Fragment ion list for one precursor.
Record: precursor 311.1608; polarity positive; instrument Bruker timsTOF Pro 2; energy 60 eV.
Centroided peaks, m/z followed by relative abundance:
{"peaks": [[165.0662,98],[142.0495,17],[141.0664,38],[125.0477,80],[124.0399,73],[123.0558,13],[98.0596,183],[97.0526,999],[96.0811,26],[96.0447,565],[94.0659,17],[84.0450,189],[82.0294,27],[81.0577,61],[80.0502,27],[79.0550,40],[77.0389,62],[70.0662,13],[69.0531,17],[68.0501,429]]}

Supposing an [M+H]+ ion, M works out to 311.1608 - 1.0073 = 310.1535 Da.
Elemental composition C15H22N2O5 (+2.1 ppm, RDBE 6), picked from 29 formulas within 10 ppm.
How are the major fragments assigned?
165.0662 C8H9N2O2+, loss of C7H14O3
97.0526 C5H7NO+, loss of C10H16NO4
96.0447 C5H6NO+, loss of C10H17NO4
84.0450 C4H6NO+, loss of C11H17NO4
68.0501 C4H6N+, loss of C11H17NO5
Q: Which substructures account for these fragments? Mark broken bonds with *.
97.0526 *c1oc(C)nc1C
96.0447 *c1oc(C)nc1C
The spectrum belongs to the C15H22N2O5 compound CCOC1CC(NC(=O)c2oc(C)nc2C)(C(=O)O)C1(C)C.
